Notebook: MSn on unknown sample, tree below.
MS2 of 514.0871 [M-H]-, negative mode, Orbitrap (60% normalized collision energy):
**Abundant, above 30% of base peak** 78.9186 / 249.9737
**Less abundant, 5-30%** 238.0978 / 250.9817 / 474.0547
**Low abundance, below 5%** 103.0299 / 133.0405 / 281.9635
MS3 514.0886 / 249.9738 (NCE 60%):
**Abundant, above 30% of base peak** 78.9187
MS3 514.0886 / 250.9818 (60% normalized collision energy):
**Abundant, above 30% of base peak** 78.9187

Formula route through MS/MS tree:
C26H21BrN5O2-, minus C16H13N3O gives C10H8BrN2O-
Q: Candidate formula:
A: C26H22BrN5O2
Q: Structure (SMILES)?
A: c1cc(N(CC#C)Cc2cc3c(=O)nc(C)[nH]c3cc2Br)ccc1C(=O)NCc1cccnc1
